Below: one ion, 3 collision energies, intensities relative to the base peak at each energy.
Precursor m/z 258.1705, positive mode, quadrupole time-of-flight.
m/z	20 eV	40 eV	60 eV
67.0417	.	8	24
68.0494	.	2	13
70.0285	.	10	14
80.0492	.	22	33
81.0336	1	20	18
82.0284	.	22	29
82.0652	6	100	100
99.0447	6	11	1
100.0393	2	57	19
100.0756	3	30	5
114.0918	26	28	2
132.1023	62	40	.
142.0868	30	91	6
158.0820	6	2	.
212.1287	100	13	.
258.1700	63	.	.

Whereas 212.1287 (C11H18NO3+) is the most intense fragment under gentle conditions, 82.0652 (C5H8N+) prevails under harsh ones.
1. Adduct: [M+H]+
2. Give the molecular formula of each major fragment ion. 212.1287 C11H18NO3+, 142.0868 C7H12NO2+, 132.1023 C6H14NO2+, 114.0918 C6H12NO+, 100.0756 C5H10NO+, 100.0393 C4H6NO2+, 99.0447 C5H7O2+, 82.0652 C5H8N+
3. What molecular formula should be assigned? C13H23NO4
4. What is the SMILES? CCOC1CC(C(=O)N2CC(OC)CC2CO)C1
